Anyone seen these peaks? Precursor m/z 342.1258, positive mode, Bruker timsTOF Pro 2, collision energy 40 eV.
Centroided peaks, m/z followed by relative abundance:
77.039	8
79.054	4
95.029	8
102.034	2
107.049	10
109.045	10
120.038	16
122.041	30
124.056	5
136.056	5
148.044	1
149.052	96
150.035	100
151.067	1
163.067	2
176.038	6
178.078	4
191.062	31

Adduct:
[M+H]+
Base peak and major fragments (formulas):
191.062 C10H8FN2O+, 150.035 C8H5FNO+, 149.052 C8H6FN2+, 122.041 C7H5FN+, 109.045 C7H6F+, 107.049 C7H7O+, 95.029 C6H4F+, 77.039 C6H5+
The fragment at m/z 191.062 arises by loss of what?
C8H9NO2
Elemental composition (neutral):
C18H16FN3O3
Rings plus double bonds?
12
Which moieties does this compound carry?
amide, benzene ring, aryl fluoride
Inferred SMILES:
c1ccc(C(NC(=O)COc2ccccc2)c2noc(C)n2)c(F)c1
